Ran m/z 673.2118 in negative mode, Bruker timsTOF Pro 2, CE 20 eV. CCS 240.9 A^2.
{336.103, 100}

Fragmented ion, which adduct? [2M-H]-. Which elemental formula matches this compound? C15H19N3O4S. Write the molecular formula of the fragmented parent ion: C30H37N6O8S2-.
